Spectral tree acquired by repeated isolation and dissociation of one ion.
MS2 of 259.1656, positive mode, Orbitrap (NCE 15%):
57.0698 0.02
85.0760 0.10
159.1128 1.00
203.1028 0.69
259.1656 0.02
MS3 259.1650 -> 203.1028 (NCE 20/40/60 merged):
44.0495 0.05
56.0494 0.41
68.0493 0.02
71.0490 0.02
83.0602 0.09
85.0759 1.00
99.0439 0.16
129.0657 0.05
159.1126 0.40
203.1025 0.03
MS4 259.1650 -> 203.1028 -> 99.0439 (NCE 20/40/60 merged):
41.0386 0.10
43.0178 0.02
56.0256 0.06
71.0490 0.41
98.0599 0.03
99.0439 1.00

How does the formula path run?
C12H23N2O4+ -(C4H8)-> C8H15N2O4+ -(C3H8N2O2)-> C5H7O2+
1. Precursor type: [M+H]+
2. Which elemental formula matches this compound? C12H22N2O4
3. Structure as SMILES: COC(=O)CC1CNCCN1C(=O)OC(C)(C)C
